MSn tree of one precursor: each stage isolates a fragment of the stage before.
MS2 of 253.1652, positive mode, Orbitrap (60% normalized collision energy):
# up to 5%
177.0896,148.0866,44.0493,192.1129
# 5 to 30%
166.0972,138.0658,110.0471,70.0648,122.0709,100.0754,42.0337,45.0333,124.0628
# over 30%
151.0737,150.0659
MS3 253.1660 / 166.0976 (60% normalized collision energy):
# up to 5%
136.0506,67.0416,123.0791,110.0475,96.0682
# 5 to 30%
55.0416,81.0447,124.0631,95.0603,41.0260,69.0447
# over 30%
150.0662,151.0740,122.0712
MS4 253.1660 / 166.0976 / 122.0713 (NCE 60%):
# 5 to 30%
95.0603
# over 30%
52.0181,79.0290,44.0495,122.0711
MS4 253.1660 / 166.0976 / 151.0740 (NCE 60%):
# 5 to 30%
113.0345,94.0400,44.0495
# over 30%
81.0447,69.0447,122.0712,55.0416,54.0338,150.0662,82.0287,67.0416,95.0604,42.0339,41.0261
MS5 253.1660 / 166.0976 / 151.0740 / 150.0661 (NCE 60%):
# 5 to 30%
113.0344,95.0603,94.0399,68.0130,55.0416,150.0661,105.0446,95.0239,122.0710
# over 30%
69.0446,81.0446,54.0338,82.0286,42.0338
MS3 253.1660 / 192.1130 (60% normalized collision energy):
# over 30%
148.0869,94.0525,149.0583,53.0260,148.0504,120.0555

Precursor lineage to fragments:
C12H21N4O2+, minus C4H9NO gives C8H12N3O+, minus C2H4O gives C6H8N3+
C12H21N4O2+, minus C4H9NO gives C8H12N3O+, minus CH3 gives C7H9N3O+, minus H gives C7H8N3O+
C12H21N4O2+, minus C2H7NO gives C10H14N3O+
Adduct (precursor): [M+H]+. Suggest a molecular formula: C12H20N4O2. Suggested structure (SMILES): n1cnc(C)c(OC)c1N1CCN(CCO)CC1.
